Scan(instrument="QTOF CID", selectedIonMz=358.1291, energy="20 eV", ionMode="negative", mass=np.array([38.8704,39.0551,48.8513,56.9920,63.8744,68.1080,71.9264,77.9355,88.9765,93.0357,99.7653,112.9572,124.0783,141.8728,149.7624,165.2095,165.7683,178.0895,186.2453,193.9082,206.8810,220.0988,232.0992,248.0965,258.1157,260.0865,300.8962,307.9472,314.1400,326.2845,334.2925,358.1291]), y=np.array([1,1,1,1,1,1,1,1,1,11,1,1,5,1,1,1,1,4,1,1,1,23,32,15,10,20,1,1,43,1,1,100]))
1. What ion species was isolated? [M-H]-
2. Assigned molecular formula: C19H21NO6
3. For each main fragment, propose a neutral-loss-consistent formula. 232.0992 C13H14NO3-, 220.0988 C12H14NO3-, 93.0357 C6H5O-
4. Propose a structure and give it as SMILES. COc1ccc2c(c1)OCC(C(=O)N(C)Cc1cc(C(=O)O)c(C)o1)C2
